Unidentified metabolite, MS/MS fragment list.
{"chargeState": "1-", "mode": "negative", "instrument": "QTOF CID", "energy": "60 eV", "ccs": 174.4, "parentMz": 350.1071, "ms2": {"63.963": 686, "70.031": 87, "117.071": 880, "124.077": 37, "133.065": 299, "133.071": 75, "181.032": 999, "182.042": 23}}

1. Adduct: [M-H]-
2. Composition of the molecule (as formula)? C17H21NO5S
3. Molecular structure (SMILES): O=C(O)C1CCN(C(=O)CCS(=O)(=O)c2ccc3c(c2)CCC3)C1
